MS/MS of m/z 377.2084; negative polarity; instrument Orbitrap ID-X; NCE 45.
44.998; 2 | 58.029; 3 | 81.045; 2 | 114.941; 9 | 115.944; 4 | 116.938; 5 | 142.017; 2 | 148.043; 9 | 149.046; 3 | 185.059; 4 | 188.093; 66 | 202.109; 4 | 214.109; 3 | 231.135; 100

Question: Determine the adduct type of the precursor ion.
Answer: [M-H]-
Question: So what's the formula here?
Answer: C21H26N6O
Question: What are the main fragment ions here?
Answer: 231.135 C11H15N6-; 214.109 C11H12N5-; 202.109 C10H12N5-; 188.093 C9H10N5-; 58.029 C2H4NO-
Question: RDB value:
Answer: 12
Question: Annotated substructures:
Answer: amide; benzene ring; imidazole; pyrimidine
Question: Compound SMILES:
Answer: Cc1nc(NCCNC(=O)CCCc2ccccc2)cc(-n2ccnc2C)n1
